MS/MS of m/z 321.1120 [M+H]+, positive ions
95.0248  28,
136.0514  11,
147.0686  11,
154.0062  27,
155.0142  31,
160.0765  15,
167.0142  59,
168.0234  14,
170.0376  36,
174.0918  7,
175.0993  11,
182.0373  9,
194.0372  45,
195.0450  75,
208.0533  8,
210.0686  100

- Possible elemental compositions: C7H19Cl2FN8O (+1.4 ppm), C8H16F4N6OS (+1.5 ppm), C15H17ClN4O2 (+2.2 ppm), C18H13FN4O (-8.2 ppm), C8H22ClFN6S2 (+8.5 ppm); 70 CHNOPSFCl formulas within 10 ppm
- Top-ranked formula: C15H17ClN4O2
- Precursor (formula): C15H18ClN4O2+
- What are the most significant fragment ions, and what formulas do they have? 210.0686 C11H13ClNO+; 194.0372 C10H9ClNO+; 170.0376 C8H9ClNO+; 154.0062 C7H5ClNO+; 95.0248 C4H3N2O+
- What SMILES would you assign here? COc1ccc(Cl)cc1N1CCC(NC(=O)c2cc[nH]n2)C1
- Instrument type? Bruker timsTOF Pro 2
- Collision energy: 40 eV
- Collision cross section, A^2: 173.7
